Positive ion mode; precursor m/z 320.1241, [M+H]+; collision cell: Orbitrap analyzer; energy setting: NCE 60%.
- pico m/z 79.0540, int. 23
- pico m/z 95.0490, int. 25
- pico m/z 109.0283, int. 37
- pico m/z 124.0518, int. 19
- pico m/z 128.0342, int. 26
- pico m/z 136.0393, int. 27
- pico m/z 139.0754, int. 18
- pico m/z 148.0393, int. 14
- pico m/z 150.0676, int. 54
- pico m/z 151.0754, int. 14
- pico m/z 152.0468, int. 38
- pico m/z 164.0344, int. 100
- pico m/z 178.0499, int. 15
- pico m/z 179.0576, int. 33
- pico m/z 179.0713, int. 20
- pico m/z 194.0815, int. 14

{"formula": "C15H17N3O5", "fragments": "179.0576 C9H9NO3+; 178.0499 C9H8NO3+; 152.0468 C8H8O3+; 151.0754 C9H11O2+; 150.0676 C9H10O2+; 148.0393 C8H6NO2+; 139.0754 C8H11O2+; 124.0518 C7H8O2+", "groups": "amide; methoxy; benzene ring", "smiles": "COc1cc(OC)c(OC)cc1C=NNC(=O)c1cc(C)on1"}
